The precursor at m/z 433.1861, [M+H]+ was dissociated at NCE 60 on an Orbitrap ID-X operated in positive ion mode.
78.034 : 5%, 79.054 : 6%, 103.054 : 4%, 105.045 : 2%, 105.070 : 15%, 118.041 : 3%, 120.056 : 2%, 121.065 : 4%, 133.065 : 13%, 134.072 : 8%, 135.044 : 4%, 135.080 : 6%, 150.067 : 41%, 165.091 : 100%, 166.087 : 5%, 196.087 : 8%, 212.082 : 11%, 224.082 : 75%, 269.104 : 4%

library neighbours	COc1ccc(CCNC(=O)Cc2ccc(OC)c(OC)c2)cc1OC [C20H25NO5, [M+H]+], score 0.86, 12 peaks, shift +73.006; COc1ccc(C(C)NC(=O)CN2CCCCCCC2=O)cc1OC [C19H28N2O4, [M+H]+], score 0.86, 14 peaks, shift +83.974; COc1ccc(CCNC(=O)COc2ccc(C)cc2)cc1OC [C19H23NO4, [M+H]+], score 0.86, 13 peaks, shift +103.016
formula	C24H24N4O4
smiles	COc1ccc(C(C)NC(=O)Cn2c(=O)n(-c3ccccc3)c3ncccc32)cc1OC
name	N-[1-(3,4-DIMETHOXYPHENYL)ETHYL]-2-{2-OXO-3-PHENYL-1H,2H,3H-IMIDAZO[4,5-B]PYRIDIN-1-YL}ACETAMIDE
